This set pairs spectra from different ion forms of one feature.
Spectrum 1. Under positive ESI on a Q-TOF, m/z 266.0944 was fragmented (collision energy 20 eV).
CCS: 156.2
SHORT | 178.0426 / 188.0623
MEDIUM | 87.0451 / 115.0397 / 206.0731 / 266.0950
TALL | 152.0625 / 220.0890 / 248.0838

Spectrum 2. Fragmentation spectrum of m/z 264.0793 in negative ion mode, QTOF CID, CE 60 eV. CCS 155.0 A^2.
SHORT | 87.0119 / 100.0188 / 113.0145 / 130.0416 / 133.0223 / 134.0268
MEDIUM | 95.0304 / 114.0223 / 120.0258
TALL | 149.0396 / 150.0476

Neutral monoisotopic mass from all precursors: 265.0871 from 266.0944 as [M+H]+, 265.0866 from 264.0793 as [M-H]-.
- So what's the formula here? C12H12FN3O3
- Give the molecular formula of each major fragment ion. from the [M+H]+ precursor, 248.0838 C12H11FN3O2+, 220.0890 C11H11FN3O+, 206.0731 C10H9FN3O+, 152.0625 C7H7FN3+, 87.0451 C4H7O2+
- Annotated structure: c1cc2c(NC(=O)CCCC(=O)O)n[nH]c2cc1F
